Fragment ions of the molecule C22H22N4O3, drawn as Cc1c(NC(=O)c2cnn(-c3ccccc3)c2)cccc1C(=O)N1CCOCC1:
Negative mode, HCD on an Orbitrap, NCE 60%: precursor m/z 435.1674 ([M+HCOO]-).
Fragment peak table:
44.9977 4
50.0031 89 C3N-
92.0501 36
106.0658 4 C7H8N-
116.0501 12 C8H6N-
143.0609 100 C9H7N2-
150.0555 17
